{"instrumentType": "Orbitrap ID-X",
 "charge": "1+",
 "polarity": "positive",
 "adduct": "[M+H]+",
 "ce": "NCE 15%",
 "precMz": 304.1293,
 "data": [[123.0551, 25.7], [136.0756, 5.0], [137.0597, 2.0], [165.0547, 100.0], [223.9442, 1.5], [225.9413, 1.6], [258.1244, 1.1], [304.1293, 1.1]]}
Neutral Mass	303.1219
Formula	C15H17N3O4
Rdbe	9
Smiles	CCn1cc(C(=O)NC(C(=O)O)c2ccc(OC)cc2)cn1
